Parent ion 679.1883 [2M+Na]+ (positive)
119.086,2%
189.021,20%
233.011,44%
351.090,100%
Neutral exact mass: 328.0994. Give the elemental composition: C16H16N4O2S. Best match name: 1-(3-methylphenyl)ethyl 4-methyl-2-(4H-1,2,4-triazol-3-yl)-1,3-thiazole-5-carboxylate. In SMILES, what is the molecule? Cc1cccc(C(C)OC(=O)c2sc(-c3nnc[nH]3)nc2C)c1. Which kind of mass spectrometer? Bruker timsTOF Pro 2. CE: stepped 20/40/60 eV. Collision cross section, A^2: 269.5.
